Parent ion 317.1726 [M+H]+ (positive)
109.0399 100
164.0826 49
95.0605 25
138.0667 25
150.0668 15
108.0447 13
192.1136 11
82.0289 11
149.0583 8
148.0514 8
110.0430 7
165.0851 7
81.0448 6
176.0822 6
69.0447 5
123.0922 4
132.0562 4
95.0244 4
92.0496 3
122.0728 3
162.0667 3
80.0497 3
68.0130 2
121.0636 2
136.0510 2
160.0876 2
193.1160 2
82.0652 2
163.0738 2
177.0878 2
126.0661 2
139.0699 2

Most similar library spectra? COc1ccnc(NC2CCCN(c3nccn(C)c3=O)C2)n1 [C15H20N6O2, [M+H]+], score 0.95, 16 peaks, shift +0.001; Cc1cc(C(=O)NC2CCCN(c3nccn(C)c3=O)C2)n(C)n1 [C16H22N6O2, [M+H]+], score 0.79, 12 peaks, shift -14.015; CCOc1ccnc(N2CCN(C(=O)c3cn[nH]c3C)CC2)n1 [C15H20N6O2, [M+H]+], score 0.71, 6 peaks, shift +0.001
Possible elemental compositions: C9H26Cl2N8 (-1.3 ppm), C15H20N6O2 (+1.7 ppm), C12H21FN6O3 (-1.9 ppm), C16H29O2PS (+8.7 ppm); 32 CHNOPSFCl formulas within 10 ppm
What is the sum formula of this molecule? C15H20N6O2
Which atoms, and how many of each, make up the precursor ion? C15H21N6O2+
Top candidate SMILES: CNC(=O)c1ccn(C2CCCN(c3nccc(OC)n3)C2)n1
Which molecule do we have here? 1-[1-(4-methoxypyrimidin-2-yl)piperidin-3-yl]-N-methyl-1H-pyrazole-3-carboxamide
Instrument: Bruker timsTOF Pro 2
Energy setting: 60 eV
CCS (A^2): 169.1
